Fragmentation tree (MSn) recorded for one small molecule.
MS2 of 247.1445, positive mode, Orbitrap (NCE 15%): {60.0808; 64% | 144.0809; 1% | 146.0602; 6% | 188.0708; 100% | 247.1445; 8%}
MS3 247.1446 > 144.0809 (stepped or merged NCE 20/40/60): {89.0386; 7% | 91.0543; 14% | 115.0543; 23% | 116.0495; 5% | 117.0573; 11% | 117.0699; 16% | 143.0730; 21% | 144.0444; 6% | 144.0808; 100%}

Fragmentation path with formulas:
C14H19N2O2+ -(C4H9NO2)-> C10H10N+
{"adduct": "[M]+", "formula": "C14H19N2O2+", "class": "Organic acids and derivatives > Carboxylic acids and derivatives > Amino acids, peptides, and analogues", "smiles": "c12ccccc1[nH]cc2CC(C(=O)O)[N+](C)(C)C", "name": "Hypaphorine"}
